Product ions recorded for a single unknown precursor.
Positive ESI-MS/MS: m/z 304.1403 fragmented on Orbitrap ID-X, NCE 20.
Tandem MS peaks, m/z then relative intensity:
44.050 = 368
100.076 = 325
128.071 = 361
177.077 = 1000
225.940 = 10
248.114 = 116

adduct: [M+H]+
neutral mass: 303.1331
precursor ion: C14H18N5O3+
fragments: 248.114 C11H14N5O2+, 177.077 C8H9N4O+, 128.071 C6H10NO2+, 100.076 C5H10NO+, 44.050 C2H6N+
formula: C14H17N5O3
rdbe: 9
groups: amide, benzene ring
smiles: CCC(=O)NC(C)C(=O)Nc1cccc(-c2n[nH]c(=O)[nH]2)c1
name: N-[3-(5-oxo-4,5-dihydro-1H-1,2,4-triazol-3-yl)phenyl]-2-propanamidopropanamide
